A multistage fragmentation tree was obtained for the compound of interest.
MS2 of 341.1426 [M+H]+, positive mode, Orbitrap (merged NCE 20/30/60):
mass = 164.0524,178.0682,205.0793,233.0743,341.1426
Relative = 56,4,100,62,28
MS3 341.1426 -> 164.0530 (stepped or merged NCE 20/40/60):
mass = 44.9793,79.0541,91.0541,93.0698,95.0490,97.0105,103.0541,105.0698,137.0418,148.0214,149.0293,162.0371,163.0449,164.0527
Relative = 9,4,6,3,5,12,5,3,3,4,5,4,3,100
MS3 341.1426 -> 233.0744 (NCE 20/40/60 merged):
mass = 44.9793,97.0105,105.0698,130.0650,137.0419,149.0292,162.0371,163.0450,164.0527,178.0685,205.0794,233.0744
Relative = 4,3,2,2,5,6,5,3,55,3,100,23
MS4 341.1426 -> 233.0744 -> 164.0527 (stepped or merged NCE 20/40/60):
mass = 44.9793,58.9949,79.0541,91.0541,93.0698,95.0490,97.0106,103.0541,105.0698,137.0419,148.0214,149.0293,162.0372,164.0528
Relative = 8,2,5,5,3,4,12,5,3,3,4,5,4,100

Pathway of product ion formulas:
C18H21N4OS+ -(C9H11N3O)-> C9H10NS+
C18H21N4OS+ -(C6H8N2)-> C12H13N2OS+ -(C3H3NO)-> C9H10NS+
{"formula": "C18H20N4OS", "smiles": "Cc1ccc(C)c2sc(N(C)CC(=O)NCc3cccnc3)nc12"}
